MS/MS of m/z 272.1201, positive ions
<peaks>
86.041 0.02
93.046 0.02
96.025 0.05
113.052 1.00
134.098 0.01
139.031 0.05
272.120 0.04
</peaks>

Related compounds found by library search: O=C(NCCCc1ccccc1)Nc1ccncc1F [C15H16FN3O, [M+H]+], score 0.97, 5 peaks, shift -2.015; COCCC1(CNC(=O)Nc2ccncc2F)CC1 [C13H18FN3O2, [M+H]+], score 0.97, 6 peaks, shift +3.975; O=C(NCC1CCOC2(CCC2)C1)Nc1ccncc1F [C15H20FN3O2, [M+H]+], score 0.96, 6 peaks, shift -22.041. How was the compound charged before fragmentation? [M+H]+. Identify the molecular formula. C15H14FN3O. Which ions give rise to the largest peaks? 139.031 C6H4FN2O+, 113.052 C5H6FN2+, 96.025 C5H3FN+. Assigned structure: O=C(Nc1ccncc1F)NC1CC1c1ccccc1. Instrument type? Bruker timsTOF Pro 2. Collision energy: 20/40/60 eV combined. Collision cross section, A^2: 164.2.
